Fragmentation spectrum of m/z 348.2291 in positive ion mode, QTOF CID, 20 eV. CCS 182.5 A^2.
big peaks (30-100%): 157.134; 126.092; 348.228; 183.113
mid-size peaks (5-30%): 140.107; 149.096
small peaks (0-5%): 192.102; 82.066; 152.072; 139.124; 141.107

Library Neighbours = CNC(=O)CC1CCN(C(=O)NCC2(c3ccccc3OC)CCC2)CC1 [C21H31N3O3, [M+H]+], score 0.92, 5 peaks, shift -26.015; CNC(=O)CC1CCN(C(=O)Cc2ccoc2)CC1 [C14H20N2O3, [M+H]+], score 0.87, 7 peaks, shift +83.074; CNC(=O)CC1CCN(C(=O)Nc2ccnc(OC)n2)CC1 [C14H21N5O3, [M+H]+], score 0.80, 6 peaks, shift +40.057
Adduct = [M+H]+
Neutral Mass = 347.2209
Formula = C19H29N3O3
Fragments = 183.113 C9H15N2O2+; 157.134 C8H17N2O+; 126.092 C7H12NO+
Smiles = CNC(=O)CC1CCN(C(=O)NCCc2cc(C)ccc2OC)CC1
